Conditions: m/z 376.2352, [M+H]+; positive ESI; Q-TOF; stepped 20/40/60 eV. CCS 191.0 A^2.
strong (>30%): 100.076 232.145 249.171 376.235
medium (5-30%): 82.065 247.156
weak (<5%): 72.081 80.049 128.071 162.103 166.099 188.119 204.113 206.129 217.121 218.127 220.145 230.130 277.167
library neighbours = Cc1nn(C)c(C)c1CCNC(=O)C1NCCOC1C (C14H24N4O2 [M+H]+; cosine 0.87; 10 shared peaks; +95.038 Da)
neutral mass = 375.2270
candidate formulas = C19H29N5O3 (+2.4 ppm), C13H30N9O2P (+5.1 ppm), C14H29F4N5O2 (+5.8 ppm); 27 CHNOPSFCl formulas within 10 ppm
formula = C19H29N5O3
fragments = 249.171 C13H21N4O+, 247.156 C13H19N4O+, 232.145 C13H18N3O+, 100.076 C5H10NO+, 82.065 C5H8N+
rdbe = 8
groups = amide, secondary amine, piperidine, morpholine, pyrimidine
smiles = CC1OCCNC1C(=O)N1CCC(c2nccc(N3CCOCC3)n2)CC1
